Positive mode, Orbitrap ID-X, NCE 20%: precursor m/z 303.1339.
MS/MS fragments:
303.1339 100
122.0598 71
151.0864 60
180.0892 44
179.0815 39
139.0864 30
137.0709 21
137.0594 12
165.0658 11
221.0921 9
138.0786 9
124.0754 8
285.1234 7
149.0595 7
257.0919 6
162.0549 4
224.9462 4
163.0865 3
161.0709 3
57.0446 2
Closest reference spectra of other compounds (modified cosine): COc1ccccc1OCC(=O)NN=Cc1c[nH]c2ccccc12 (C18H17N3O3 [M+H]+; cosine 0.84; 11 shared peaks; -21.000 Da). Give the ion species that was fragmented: [M+H]+. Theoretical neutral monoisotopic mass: 302.1267. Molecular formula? C16H18N2O4. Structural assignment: COc1ccc(OCC(=O)NN=C(C)c2ccc(C)o2)cc1.
